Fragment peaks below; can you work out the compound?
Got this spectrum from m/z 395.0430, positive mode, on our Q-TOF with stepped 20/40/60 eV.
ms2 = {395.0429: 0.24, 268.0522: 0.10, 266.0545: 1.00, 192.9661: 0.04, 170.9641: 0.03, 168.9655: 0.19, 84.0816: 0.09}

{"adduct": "[M+H]+", "diagnostic_ions": "84.0816 = tetrahydropyridinium (piperidine type)", "formula": "C17H19BrN2O2S", "groups": "carboxylic acid, tertiary amine, benzene ring, piperidine, thiazole, aryl bromide", "smiles": "O=C(O)c1csc(CN2CCCCC2Cc2cccc(Br)c2)n1"}
